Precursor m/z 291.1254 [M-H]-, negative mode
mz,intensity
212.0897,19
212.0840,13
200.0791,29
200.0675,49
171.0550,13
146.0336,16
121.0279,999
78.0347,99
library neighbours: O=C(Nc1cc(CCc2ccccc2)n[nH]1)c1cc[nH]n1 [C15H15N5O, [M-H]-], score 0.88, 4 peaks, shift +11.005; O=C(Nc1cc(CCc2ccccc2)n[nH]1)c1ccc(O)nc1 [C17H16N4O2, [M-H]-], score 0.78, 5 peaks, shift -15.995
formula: C17H16N4O
fragments: 200.0675 C10H8N4O-, 121.0279 C5H3N3O-, 78.0347 C5H4N-
smiles: O=C(Nc1cc(CCc2ccccc2)n[nH]1)c1cccnc1
instrument: Bruker timsTOF Pro 2
collision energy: 60 eV
ccs: 177.1
